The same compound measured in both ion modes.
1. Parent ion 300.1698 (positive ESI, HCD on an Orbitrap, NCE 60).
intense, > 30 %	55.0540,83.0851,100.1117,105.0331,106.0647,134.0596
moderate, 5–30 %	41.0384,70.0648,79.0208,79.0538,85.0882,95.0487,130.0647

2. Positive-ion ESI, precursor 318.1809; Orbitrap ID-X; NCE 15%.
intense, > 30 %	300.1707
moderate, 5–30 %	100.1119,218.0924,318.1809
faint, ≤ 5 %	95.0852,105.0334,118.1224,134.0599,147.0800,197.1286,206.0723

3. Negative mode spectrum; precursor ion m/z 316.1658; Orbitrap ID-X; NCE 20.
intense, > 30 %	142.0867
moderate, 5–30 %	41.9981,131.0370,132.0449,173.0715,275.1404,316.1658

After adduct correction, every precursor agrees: 317.1731 from 300.1698 as [M+H-H2O]+, 317.1736 from 318.1809 as [M+H]+, 317.1731 from 316.1658 as [M-H]-.
{"formula": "C17H23N3O3", "fragments": "from the [M+H-H2O]+ precursor, 106.0647 C7H8N+; 100.1117 C6H14N+; 83.0851 C6H11+; 79.0538 C6H7+; 55.0540 C4H7+", "name": "3-(3-hydroxy-2,3-dimethylbutan-2-yl)-1-(3-methyl-5-phenyl-1,2-oxazol-4-yl)urea", "smiles": "Cc1noc(-c2ccccc2)c1NC(=O)NC(C)(C)C(C)(C)O"}
